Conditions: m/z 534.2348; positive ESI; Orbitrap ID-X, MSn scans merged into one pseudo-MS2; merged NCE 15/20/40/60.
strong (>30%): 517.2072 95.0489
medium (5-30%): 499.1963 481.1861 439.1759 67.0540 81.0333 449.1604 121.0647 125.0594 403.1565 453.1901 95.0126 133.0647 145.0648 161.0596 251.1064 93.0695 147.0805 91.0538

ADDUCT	[M+NH4]+
FORMULA	C27H32O10
SMILES	C12(C)C(C(O)C(=O)OC)C3(C)CC1(O)C(C(=O)C3O)C13OC14CC(=O)OC(c1ccoc1)C4(C)CCC23
